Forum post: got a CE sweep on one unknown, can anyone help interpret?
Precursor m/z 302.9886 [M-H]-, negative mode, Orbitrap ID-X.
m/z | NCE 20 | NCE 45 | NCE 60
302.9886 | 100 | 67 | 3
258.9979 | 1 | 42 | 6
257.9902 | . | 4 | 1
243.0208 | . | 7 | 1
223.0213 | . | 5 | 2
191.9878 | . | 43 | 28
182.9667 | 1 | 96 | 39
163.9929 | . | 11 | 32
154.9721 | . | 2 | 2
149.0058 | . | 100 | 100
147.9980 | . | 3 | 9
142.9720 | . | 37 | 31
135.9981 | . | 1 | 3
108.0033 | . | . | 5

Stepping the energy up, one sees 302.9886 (C15H8ClO3S-) lose its lead to 149.0058 (C8H5OS-).
Fragments	258.9979 C14H8ClOS-, 191.9878 C9H4O3S-, 163.9929 C8H4O2S-, 149.0058 C8H5OS-, 142.9720 C6H4ClS-
Formula	C15H9ClO3S
Smiles	O=c1oc2ccccc2c(O)c1Sc1ccc(Cl)cc1
Name	3-[(4-chlorophenyl)sulfanyl]-4-hydroxy-2H-chromen-2-one
